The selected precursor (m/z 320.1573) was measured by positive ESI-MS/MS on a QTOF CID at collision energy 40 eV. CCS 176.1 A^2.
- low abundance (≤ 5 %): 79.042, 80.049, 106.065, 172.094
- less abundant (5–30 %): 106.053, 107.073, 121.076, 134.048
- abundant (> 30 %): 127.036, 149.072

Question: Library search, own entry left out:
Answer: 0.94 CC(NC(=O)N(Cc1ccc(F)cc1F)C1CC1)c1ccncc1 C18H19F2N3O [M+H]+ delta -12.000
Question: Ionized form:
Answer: [M+H]+
Question: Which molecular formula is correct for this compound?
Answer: C17H19F2N3O
Question: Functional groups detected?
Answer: urea; benzene ring; pyridine; aryl fluoride
Question: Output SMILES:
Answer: CCN(Cc1c(F)cccc1F)C(=O)NC(C)c1ccncc1
